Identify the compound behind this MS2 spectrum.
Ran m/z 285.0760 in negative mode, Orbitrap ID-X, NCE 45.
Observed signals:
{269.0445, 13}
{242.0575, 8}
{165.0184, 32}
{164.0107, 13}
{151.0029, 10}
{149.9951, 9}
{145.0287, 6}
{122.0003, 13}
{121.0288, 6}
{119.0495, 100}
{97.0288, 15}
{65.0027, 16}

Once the [M-H]- adduct is accounted for, M = 285.0760 + 1.0073 = 286.0833 Da.
20 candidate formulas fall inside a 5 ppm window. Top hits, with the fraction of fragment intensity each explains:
C10H15N4O4P +0.6 ppm, 95%
C14H16F2O2S -2.2 ppm, 100%
C9H11FN6O4 +2.4 ppm, 95%
C16H14O5 -3.0 ppm, 100%
C7H16FN4O5P -3.3 ppm, 93%
Parsimony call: C16H14O5 (-3.0 ppm, RDBE 10) beats C14H16F2O2S, which covers the fragments equally but needs more heteroatom kinds.
What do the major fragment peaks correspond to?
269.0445 C15H9O5-, loss of CH4
242.0575 C14H10O4-, loss of C2H3O
165.0184 C8H5O4-, loss of C8H8O
151.0029 C7H3O4-, loss of C9H10O
149.9951 C7H2O4-, loss of C9H11O
122.0003 C6H2O3-, loss of C10H11O2
121.0288 C7H5O2-, loss of C9H8O3
119.0495 C8H7O-, loss of C8H6O4
97.0288 C5H5O2-, loss of C11H8O3
Pretty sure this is Helichrysetin, C16H14O5, SMILES COc1cc(O)cc(O)c1C(=O)C=Cc1ccc(O)cc1.
Chemotaxonomic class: Phenylpropanoids and polyketides > Linear 1,3-diarylpropanoids
